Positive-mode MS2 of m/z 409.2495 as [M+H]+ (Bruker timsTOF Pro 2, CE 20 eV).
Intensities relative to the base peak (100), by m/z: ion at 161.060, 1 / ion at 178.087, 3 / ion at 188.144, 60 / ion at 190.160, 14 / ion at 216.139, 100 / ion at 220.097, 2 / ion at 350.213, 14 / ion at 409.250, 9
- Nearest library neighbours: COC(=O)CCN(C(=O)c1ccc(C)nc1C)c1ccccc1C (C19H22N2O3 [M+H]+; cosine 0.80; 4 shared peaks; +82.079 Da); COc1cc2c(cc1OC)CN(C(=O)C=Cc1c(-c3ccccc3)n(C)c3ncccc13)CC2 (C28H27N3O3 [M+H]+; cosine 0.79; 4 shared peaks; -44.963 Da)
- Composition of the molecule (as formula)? C25H32N2O3
- Note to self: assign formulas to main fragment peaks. 216.139 C14H18NO+, 190.160 C13H20N+, 188.144 C13H18N+
- What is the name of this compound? N-[1-(4-methoxyphenyl)-3-oxo-3-[2-(1-phenylpropyl)pyrrolidin-1-yl]propyl]acetamide
- Propose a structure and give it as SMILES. CCC(c1ccccc1)C1CCCN1C(=O)CC(NC(C)=O)c1ccc(OC)cc1
